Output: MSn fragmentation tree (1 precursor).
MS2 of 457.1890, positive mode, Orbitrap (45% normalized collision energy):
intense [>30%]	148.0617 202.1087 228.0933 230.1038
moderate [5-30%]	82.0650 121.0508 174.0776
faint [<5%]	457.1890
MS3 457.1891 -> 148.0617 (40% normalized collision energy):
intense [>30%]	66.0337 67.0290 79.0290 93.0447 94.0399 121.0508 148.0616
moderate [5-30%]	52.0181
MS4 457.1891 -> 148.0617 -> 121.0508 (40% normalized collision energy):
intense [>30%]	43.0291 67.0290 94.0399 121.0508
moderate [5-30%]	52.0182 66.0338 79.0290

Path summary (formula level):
C24H22FN8O+ -(C18H16FN3O)-> C6H6N5+ -(CHN)-> C5H5N4+
1. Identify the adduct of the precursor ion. [M+H]+
2. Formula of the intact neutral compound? C24H21FN8O
3. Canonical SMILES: n1c(-c2cccc(F)c2)[nH]c2cc(NC(=O)C3CCN(c4ccc5nncn5n4)CC3)ccc12
